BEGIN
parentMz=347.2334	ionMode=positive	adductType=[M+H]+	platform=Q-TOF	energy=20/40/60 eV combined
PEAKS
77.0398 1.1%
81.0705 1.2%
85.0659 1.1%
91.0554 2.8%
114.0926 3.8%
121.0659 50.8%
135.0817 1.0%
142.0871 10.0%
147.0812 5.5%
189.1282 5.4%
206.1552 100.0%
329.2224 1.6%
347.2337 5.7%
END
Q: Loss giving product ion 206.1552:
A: C7H11NO2
Q: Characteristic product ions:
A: 91.0554 = benzyl/tropylium
Q: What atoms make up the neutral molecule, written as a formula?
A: C20H30N2O3
Q: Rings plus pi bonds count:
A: 7
Q: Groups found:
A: amide, methoxy, benzene ring
Q: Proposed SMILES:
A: COc1ccc(C2CCCCCN2C(=O)CNC(=O)C(C)(C)C)cc1
